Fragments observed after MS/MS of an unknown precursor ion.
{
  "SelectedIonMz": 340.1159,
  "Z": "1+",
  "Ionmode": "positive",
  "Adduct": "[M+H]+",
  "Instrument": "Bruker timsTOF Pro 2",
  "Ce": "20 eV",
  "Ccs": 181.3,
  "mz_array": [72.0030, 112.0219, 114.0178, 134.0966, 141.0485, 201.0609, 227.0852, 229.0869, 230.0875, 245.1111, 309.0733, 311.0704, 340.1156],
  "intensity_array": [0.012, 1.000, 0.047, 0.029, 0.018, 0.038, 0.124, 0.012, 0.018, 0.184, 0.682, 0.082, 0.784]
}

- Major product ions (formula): 309.0733 C14H17N2O2S2+; 227.0852 C10H15N2O2S+; 112.0219 C5H6NS+
- Give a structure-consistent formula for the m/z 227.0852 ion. C10H15N2O2S+
- What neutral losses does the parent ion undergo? CH5N (methylamine) to 309.0733
- Elemental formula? C15H21N3O2S2
- Rings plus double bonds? 7
- What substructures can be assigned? aniline nitrogen; sulfonamide; benzene ring; thiazole
- Known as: 3-(dimethylamino)-N,4-dimethyl-N-[(4-methyl-1,3-thiazol-2-yl)methyl]benzene-1-sulfonamide
- Putative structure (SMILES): Cc1csc(CN(C)S(=O)(=O)c2ccc(C)c(N(C)C)c2)n1
